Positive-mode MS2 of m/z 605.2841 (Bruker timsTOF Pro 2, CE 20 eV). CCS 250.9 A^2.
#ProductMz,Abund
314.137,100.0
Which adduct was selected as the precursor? [2M+Na]+
Calculate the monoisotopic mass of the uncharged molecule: 291.1471
Chemical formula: C16H21NO4
Major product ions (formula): 314.137 C16H21NNaO4+
What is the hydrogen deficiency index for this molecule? 7
